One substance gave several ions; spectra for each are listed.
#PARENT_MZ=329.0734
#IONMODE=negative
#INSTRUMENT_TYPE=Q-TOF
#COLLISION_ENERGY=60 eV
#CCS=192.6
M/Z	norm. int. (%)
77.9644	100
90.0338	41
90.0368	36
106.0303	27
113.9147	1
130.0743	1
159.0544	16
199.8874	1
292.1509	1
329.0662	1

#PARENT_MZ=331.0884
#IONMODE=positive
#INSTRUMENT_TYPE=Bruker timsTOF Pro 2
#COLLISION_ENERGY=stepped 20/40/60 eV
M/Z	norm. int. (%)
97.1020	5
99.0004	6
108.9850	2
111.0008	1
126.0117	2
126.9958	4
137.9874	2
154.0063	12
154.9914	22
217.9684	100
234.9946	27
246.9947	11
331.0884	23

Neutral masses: 330.0807 from 329.0734 as [M-H]-; 330.0811 from 331.0884 as [M+H]+.
Formula: C14H19ClN2O3S
Fragments: from the [M-H]- precursor, 77.9644 NO2S-
Smiles: C(=O)(NCC1(C(C)C)CC1)c1ccc(S(N)(=O)=O)cc1Cl
Name: 2-chloro-N-{[1-(propan-2-yl)cyclopropyl]methyl}-4-sulfamoylbenzamide
